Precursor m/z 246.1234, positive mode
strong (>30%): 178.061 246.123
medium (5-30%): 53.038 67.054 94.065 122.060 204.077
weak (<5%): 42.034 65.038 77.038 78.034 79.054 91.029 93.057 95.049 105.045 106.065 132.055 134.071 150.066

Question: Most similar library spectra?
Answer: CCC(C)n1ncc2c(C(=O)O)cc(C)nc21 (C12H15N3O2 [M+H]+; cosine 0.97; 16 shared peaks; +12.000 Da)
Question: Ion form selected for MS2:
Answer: [M+H]+
Question: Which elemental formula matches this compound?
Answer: C13H15N3O2
Question: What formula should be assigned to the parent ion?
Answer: C13H16N3O2+
Question: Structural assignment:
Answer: Cc1cc(C(=O)O)c2cnn(C3CCCC3)c2n1
Question: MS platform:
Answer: Orbitrap ID-X, MSn scans merged into one pseudo-MS2
Question: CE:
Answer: stepped or merged NCE 20/30/40/60
